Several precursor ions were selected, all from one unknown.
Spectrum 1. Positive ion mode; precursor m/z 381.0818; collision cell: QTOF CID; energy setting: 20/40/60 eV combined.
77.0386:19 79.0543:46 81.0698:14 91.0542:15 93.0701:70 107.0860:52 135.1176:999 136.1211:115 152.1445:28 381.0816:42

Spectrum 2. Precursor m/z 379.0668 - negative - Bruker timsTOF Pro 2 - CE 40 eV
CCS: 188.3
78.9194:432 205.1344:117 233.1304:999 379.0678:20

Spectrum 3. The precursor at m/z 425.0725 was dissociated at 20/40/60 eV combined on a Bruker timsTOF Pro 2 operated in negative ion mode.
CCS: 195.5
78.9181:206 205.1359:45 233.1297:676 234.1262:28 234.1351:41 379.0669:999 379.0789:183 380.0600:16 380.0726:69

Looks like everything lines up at 380.0745 from 381.0818 as [M+H]+, 380.0741 from 379.0668 as [M-H]-, 380.0743 from 425.0725 as [M+HCOO]- neutral.
1. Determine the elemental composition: C17H21BrN2O3
2. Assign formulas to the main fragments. from the [M+HCOO]- precursor, 379.0669 C17H20BrN2O3-; 233.1297 C13H17N2O2-; 205.1359 C12H17N2O-; 78.9181 Br-
3. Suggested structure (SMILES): O=C(CNC(=O)c1ccc(Br)o1)NC12CC3CC(CC(C3)C1)C2
